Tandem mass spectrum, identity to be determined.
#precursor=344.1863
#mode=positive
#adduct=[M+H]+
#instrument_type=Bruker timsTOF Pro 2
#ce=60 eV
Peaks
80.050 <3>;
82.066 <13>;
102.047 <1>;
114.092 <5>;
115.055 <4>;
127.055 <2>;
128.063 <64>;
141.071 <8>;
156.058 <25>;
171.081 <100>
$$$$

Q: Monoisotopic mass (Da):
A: 343.1784
Q: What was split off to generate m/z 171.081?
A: C8H15NO3
Q: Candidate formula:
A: C20H25NO4
Q: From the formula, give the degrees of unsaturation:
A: 9
Q: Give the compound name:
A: 1-[(2S,4R)-4-methoxy-2-(methoxymethyl)pyrrolidin-1-yl]-2-(7-methoxynaphthalen-1-yl)ethan-1-one
Q: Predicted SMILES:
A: COCC1CC(OC)CN1C(=O)Cc1cccc2ccc(OC)cc12
